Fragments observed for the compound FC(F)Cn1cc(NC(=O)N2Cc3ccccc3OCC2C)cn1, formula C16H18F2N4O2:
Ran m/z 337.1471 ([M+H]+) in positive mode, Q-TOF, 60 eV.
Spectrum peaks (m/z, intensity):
s, 30-100% at m/z 107.050	77.039	92.031	91.055.
m, 5-30% at m/z 79.055	146.053 [C5H6F2N3+]	119.086 [C9H11+]	174.048 [C6H6F2N3O+]	95.050	154.042	115.055 [C9H7+]	117.071	99.036	84.026.
w, 0-5% at m/z 65.021 [C2H3F2+]	111.036.
Collision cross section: 177.7
